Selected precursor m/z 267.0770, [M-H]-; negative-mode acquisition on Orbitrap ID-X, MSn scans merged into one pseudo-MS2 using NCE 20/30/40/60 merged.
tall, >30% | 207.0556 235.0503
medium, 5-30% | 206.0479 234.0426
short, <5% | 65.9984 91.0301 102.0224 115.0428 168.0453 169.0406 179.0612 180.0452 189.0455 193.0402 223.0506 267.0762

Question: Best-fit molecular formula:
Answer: C15H12N2O3
Question: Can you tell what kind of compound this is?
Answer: Isoquinolones and derivatives
Question: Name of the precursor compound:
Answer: methyl 1-oxo-4-(1H-pyrrol-2-yl)-2H-isoquinoline-3-carboxylate
Question: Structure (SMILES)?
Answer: COC(=O)c1[nH]c(=O)c2ccccc2c1-c1ccc[nH]1
